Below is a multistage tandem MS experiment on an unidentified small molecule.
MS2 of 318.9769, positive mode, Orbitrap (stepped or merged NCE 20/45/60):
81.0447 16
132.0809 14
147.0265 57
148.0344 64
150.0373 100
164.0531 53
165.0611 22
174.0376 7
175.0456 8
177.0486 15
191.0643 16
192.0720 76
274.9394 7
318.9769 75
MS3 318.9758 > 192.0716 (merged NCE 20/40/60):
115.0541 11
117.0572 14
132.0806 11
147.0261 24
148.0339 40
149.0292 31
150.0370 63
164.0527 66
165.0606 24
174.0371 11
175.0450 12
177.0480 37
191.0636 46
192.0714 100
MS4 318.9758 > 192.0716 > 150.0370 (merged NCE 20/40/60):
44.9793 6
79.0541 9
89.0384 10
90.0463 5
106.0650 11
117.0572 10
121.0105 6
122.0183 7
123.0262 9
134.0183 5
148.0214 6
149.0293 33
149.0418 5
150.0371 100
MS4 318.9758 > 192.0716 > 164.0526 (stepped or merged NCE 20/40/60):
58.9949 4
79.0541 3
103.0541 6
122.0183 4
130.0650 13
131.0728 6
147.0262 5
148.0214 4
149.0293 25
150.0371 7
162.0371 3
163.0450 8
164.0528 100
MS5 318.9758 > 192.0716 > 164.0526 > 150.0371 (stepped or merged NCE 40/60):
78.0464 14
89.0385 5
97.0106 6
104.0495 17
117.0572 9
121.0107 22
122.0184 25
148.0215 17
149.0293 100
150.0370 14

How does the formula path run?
C10H12IN2S+ -(I)-> C10H12N2S+ -(C2H4N)-> C8H8NS+
C10H12IN2S+ -(I)-> C10H12N2S+ -(CH2N)-> C9H10NS+ -(CH2)-> C8H8NS+
Question: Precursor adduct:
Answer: [M+H]+
Question: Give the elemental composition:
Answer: C10H11IN2S
Question: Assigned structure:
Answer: Cc1sc(C)c(C2C=CNC=N2)c1I
Question: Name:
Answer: 6-(4-iodo-2,5-dimethyl-3-thienyl)-1,6-dihydropyrimidine
